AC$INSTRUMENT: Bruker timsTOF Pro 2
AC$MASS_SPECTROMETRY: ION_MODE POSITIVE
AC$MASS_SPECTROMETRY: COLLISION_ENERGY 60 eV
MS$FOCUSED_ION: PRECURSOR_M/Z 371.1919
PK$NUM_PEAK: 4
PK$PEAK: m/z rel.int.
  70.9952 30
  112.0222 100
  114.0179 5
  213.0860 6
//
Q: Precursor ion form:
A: [M+H]+
Q: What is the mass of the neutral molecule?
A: 370.1839
Q: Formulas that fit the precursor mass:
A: C17H27FN4O2S (+2.0 ppm), C16H29ClF2N2O3 (+3.1 ppm), C13H27FN4O7 (-4.7 ppm), C19H25F3N2O2 (-5.9 ppm), C13H23FN10S (+9.3 ppm); 63 CHNOPSFCl formulas within 10 ppm
Q: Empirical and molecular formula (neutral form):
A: C17H27FN4O2S
Q: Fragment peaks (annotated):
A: 213.0860 C10H14FN2S+
Q: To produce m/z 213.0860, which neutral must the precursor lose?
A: C7H14N2O2
Q: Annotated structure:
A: Cc1nc(CN2CC(F)CC2CN(C)CC(=O)N2CCOCC2)cs1
